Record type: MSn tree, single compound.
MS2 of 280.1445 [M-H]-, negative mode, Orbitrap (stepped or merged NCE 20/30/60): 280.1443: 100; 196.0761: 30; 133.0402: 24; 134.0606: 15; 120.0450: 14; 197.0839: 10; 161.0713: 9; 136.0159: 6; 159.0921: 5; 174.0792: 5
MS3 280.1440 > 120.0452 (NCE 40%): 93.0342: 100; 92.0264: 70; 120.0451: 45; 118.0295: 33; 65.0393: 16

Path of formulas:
C17H18N3O- -(C10H12N2)-> C7H6NO-
FORMULA: C17H19N3O
CLASS: Amines
SMILES: Cc1ccc(N(CC2=NCCN2)c2cccc(O)c2)cc1
NAME: phentolamine
